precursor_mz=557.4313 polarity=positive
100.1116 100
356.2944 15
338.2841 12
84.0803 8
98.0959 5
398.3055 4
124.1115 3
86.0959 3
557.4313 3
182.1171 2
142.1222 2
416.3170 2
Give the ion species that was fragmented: [M]+. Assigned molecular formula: C34H57N2O4+. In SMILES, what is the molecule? CC(=O)OC1CC2CCC3C(CCC4(C)C3CC([N+]3(C)CCCCC3)C4OC(C)=O)C2(C)CC1N1CCCCC1. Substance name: Vecuronium. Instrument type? Orbitrap ID-X. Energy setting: NCE 45%.
